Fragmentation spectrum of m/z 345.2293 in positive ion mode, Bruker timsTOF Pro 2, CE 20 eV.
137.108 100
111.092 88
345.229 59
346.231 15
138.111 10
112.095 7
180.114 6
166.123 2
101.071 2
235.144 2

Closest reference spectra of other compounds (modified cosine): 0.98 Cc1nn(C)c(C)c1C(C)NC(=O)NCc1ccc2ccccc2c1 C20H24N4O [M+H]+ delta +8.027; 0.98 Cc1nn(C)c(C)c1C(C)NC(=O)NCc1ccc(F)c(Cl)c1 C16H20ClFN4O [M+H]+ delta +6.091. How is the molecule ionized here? [M+H]+. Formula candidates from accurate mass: C14H31F3N4S (-0.4 ppm), C19H28N4O2 (+2.3 ppm), C9H29FN10OS (-3.0 ppm); 22 CHNOPSFCl formulas within 10 ppm. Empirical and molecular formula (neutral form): C19H28N4O2. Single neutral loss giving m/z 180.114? C10H15NO. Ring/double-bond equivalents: 8. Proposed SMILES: Cc1cccc(OCC(C)NC(=O)NC(C)c2c(C)nn(C)c2C)c1. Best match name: 1-[1-(3-methylphenoxy)propan-2-yl]-3-[1-(1,3,5-trimethyl-1H-pyrazol-4-yl)ethyl]urea.
